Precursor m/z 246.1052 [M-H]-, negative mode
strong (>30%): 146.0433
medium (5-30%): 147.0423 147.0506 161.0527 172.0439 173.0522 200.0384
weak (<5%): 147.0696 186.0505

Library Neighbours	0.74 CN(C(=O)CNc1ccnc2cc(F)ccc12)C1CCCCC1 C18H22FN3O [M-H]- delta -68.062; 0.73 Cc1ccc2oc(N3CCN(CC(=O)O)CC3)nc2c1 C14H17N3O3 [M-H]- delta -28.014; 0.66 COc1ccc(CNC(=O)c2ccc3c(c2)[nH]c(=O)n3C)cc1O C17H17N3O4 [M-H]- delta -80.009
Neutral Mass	247.1121
Formula	C13H14FN3O
Smiles	CN(C)C(=O)CNc1ccnc2cc(F)ccc12
Name	2-[(7-fluoroquinolin-4-yl)amino]-N,N-dimethylacetamide
Instrument	Bruker timsTOF Pro 2
Collision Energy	40 eV
Ccs	154.6
